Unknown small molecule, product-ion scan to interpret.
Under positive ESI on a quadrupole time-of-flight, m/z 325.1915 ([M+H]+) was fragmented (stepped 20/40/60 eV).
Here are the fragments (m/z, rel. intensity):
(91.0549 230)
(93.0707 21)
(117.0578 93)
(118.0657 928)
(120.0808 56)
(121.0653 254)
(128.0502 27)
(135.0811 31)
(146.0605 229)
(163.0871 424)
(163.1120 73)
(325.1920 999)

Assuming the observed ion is [M+H]+, M is 325.1915 - 1.0073 = 324.1842 Da.
The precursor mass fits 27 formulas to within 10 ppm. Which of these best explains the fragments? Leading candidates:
C20H24N2O2 +1.4 ppm, 100%
C17H25FN2O3 -2.2 ppm, 99%
C15H25ClN6 +4.0 ppm, 99%
C13H21FN8O +6.1 ppm, 100%
Same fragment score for C20H24N2O2 and C13H21FN8O; reported formula C20H24N2O2 (error +1.4 ppm, RDBE 10).
Reading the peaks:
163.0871 C9H11N2O+, loss of C11H14O
146.0605 C9H8NO+, loss of C11H17NO
121.0653 C8H9O+, loss of C12H16N2O
118.0657 C8H8N+, loss of C12H17NO2
91.0549 C7H7+, loss of C13H18N2O2; benzyl/tropylium
Formula C20H24N2O2 - structure COc1ccccc1CC(C)(C)NC(=O)C1CC1c1cccnc1.
